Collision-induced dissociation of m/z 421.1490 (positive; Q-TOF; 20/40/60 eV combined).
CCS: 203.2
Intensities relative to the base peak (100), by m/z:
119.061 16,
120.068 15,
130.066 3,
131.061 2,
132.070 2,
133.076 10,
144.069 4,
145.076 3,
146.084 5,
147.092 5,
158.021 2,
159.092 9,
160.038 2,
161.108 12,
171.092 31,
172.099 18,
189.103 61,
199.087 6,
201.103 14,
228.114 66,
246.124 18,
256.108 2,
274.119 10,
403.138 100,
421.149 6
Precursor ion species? [M+H]+. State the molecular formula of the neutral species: C20H19F3N4O3. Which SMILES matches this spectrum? O=C(CNc1ccccc1N1CCCC1=O)NCC(=O)Nc1ccc(F)c(F)c1F.
